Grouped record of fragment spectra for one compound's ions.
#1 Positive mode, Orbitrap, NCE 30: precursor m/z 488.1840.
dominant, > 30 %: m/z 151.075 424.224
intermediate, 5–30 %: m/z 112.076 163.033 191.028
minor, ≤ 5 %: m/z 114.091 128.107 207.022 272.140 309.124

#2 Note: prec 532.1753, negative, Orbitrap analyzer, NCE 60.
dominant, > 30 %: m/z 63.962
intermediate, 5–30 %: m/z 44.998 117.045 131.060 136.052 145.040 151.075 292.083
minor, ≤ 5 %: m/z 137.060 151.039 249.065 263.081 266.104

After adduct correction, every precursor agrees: 487.1767 from 488.1840 as [M+H]+; 487.1771 from 532.1753 as [M+HCOO]-.
FORMULA	C24H29N3O6S
SMILES	COc1cc(CS(=O)(=O)c2nc3ccccc3n2CC(=O)N2CC(C)OC(C)C2)cc(OC)c1
